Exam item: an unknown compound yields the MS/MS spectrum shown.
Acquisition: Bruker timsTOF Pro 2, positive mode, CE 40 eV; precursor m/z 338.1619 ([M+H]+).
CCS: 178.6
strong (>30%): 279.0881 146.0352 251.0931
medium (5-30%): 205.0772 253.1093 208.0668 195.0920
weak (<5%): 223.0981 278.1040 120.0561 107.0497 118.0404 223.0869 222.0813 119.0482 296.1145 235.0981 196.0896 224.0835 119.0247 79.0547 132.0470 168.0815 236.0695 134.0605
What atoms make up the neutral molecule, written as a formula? C18H19N5O2. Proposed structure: Cc1ccc(NC(=O)c2ccc3nncn3c2)cc1C(=O)NC(C)C.
